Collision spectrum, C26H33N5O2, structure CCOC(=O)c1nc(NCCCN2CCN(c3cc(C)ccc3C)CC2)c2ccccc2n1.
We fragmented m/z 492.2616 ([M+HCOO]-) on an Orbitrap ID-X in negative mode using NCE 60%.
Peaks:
117.0453  5%, 142.0402  2% C8H4N3-, 144.0559  100% C8H6N3-, 216.0769  4% C11H10N3O2-, 446.2545  5% C26H32N5O2-
